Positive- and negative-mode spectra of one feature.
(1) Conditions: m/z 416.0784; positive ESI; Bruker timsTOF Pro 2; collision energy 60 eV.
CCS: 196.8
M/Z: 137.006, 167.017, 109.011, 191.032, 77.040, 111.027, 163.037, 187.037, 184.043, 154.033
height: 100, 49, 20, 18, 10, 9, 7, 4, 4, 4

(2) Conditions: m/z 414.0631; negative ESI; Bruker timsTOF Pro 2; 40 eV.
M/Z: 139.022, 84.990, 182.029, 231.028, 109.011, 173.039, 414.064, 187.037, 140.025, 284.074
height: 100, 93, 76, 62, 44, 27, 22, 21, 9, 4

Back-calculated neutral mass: 415.0711 from 416.0784 as [M+H]+; 415.0704 from 414.0631 as [M-H]-.
Identify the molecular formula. C18H16F3NO5S
Identify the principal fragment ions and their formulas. from the [M-H]- precursor, 187.037 C9H6F3O-; 139.022 C7H7OS-; 109.011 C6H5S-; 84.990 CF3O-
Suggested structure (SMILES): O=C(O)CC(NC(=O)c1cc2c(s1)CCOC2)c1ccc(OC(F)(F)F)cc1
